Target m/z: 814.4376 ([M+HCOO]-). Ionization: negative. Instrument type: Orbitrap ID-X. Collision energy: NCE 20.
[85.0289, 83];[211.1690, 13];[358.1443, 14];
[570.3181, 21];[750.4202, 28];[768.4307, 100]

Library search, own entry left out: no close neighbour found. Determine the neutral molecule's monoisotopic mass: 769.4401. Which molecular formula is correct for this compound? C43H63NO11. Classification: Milbemycins. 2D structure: COC1CC(OC2C(C)=CCC3CC(CC4(CCC(C)C(C5CCCCC5)O4)O3)OC(=O)C3C=C(C)C(=NO)C4OCC(=CC=CC2C)C34O)OC(C)C1O. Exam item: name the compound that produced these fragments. selamectin.
